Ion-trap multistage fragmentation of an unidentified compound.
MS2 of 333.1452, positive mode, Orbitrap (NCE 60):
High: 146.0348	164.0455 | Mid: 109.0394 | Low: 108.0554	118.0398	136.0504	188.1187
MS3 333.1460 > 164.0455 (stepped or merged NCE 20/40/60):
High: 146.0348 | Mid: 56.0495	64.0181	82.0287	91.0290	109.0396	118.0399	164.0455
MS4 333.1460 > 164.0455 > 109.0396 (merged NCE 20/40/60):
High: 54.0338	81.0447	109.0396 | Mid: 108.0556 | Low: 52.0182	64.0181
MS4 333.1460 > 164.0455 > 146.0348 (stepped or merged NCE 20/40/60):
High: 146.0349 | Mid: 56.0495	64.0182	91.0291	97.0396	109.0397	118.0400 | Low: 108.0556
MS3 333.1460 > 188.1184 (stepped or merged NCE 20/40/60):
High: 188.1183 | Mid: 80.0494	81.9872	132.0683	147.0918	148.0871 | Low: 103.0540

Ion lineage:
C18H17N6O+ -(C7H3N3O)-> C11H14N3+
{"adduct": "[M+H]+", "formula": "C18H16N6O", "smiles": "Cc1cc(C)n(-c2cccc(NC(=O)c3cnn4cccnc34)c2)n1"}
